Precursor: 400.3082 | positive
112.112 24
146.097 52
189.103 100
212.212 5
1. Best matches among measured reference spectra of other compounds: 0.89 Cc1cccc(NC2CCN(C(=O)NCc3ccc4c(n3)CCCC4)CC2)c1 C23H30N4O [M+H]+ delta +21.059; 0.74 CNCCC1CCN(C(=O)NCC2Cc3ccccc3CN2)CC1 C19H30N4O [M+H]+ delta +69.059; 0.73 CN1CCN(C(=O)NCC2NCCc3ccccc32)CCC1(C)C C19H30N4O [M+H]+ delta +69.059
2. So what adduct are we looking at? [M+H]+
3. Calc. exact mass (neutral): 399.2998
4. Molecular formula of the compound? C23H37N5O
5. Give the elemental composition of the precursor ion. C23H38N5O+
6. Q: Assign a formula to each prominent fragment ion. 212.212 C12H26N3+, 189.103 C11H13N2O+, 146.097 C10H12N+, 112.112 C7H14N+
7. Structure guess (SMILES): CN1CCN(CC2(C)CCN(C(=O)NCc3ccc4c(n3)CCCC4)CC2)CC1
8. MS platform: Bruker timsTOF Pro 2
9. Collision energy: 40 eV
10. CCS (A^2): 206.1
